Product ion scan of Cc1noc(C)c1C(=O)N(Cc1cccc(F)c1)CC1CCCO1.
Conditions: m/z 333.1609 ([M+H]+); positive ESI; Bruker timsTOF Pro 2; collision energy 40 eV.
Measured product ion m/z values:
strong (>30%): 109.0452
medium (5-30%): 82.0288 124.0399
